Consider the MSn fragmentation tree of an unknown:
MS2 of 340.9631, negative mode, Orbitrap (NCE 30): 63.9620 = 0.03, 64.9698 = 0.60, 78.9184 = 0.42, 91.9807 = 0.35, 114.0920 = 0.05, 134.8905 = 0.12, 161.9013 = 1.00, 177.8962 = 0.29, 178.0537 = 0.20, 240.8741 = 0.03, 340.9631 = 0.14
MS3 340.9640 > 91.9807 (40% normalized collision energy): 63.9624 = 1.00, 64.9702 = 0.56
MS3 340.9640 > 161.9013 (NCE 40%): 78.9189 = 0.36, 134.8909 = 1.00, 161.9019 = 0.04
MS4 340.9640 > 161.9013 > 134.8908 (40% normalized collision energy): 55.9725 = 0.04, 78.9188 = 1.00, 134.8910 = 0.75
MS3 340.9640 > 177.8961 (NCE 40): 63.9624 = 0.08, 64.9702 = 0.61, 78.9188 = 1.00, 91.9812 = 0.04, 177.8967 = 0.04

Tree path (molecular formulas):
C9H14BrN2O3S2- -(C8H12BrNOS)-> CH2NO2S-
C9H14BrN2O3S2- -(C6H13NO3S)-> C3HBrNS- -(CHN)-> C2BrS-
Question: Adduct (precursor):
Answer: [M-H]-
Question: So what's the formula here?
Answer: C9H15BrN2O3S2
Question: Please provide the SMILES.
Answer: CC(C)CC(O)CNS(=O)(=O)c1sncc1Br
